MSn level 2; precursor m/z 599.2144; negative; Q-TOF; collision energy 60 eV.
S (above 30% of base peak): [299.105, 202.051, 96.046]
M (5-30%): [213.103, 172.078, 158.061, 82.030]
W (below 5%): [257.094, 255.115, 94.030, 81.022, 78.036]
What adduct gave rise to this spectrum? [2M-H]-
Candidate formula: C16H16N2O4
Note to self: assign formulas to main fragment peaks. 299.105 C16H15N2O4-, 202.051 C11H8NO3-, 158.061 C10H8NO-, 96.046 C5H6NO-, 82.030 C4H4NO-
Functional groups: carboxylic acid, amide, benzene ring
Give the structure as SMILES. Cc1cc(CC(=O)Nc2ccc(C3CC3C(=O)O)cc2)no1
